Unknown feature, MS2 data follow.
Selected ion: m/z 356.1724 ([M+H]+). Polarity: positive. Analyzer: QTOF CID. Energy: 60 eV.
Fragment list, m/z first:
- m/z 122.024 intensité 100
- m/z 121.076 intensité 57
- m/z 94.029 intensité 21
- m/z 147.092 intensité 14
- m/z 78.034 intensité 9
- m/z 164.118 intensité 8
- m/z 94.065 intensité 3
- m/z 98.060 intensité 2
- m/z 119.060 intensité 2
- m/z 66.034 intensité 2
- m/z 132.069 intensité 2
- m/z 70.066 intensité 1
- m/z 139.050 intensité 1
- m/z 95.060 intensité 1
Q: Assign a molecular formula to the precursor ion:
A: C18H22N5O3+
Q: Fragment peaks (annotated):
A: 164.118 C9H14N3+, 147.092 C9H11N2+, 122.024 C6H4NO2+, 121.076 C7H9N2+, 94.029 C5H4NO+, 78.034 C5H4N+
Q: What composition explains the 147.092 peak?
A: C9H11N2+
Q: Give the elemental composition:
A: C18H21N5O3
Q: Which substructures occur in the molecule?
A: amide; phenol; aniline nitrogen; pyridine; piperazine
Q: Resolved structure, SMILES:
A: O=C(NCCC(=O)N1CCN(c2ccccn2)CC1)c1ccc(O)nc1
